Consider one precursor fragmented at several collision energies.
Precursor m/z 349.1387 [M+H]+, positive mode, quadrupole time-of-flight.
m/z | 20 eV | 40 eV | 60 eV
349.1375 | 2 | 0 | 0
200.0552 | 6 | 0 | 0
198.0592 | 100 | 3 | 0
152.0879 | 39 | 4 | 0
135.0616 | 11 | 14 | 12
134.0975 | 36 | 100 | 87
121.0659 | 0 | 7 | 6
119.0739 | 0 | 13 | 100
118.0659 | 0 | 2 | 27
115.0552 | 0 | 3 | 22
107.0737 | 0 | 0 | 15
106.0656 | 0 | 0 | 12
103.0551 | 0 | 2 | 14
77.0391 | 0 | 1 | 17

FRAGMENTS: 198.0592 C9H12NO2S+; 152.0879 C9H11FN+; 135.0616 C9H8F+; 77.0391 C6H5+
FORMULA: C18H21FN2O2S
SMILES: CNS(=O)(=O)c1ccc(C(C)NC2(c3cccc(F)c3)CC2)cc1
